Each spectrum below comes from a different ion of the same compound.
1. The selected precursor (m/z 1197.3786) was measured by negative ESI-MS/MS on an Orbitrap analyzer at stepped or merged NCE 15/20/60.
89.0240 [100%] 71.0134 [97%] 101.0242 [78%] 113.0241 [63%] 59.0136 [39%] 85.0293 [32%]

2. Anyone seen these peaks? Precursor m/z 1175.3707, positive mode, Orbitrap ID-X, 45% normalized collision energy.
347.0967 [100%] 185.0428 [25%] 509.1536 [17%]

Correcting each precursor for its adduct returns 1152.3804 from 1197.3786 as [M+HCOO]-; 1152.3815 from 1175.3707 as [M+Na]+.
Composition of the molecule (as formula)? C42H72O36. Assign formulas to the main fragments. from the [M+Na]+ precursor, 185.0428 C6H10NaO5+. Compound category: Organooxygen compounds. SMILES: C1(CO)(OCC2(OCC3(OCC4(OCC5(OCC6(OC7OC(CO)C(O)C(O)C7O)OC(CO)C(O)C6O)OC(CO)C(O)C5O)OC(CO)C(O)C4O)OC(CO)C(O)C3O)OC(CO)C(O)C2O)OC(CO)C(O)C1O. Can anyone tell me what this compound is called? 1-Kestoheptaose.
